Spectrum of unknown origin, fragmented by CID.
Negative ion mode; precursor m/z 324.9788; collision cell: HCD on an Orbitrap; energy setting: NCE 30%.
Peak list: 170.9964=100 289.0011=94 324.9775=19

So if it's [M-H]-, the molecule itself is 324.9788 + 1.0073 = 325.9861 Da.
Formula: C13H8Cl2N2O4, -0.1 ppm, RDBE 10 (one of 53 candidates at 5 ppm).
Identify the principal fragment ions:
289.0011 C13H6ClN2O4-, loss of hydrogen chloride (ClH)
170.9964 C6H4ClN2O2-, loss of C7H3ClO2
Best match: niclosamide (C13H8Cl2N2O4), SMILES O=C(Nc1ccc([N+](=O)[O-])cc1Cl)c1cc(Cl)ccc1O
What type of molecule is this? Benzene and substituted derivatives / Anilides
